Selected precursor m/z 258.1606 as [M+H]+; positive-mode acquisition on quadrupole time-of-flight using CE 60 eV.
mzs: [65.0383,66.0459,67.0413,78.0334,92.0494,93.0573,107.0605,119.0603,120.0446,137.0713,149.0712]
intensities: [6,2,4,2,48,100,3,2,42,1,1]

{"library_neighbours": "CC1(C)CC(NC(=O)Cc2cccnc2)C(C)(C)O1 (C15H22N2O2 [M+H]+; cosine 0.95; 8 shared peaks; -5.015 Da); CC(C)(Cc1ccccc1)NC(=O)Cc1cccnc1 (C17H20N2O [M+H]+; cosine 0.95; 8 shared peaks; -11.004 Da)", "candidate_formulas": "C15H19N3O (+2.0 ppm), C9H21F2N3O3 (-6.9 ppm), C10H19F4N3 (+7.1 ppm), C8H16FN9 (+8.0 ppm); 8 CHNOPSFCl formulas within 10 ppm", "formula": "C15H19N3O", "fragments": "120.0446 C7H6NO+, 93.0573 C6H7N+, 92.0494 C6H6N+, 65.0383 C5H5+", "groups": "amide, nitrile, pyridine", "smiles": "CC(C1CC1)N(CCC#N)C(=O)Cc1cccnc1", "name": "N-(2-cyanoethyl)-N-(1-cyclopropylethyl)-2-(pyridin-3-yl)acetamide"}
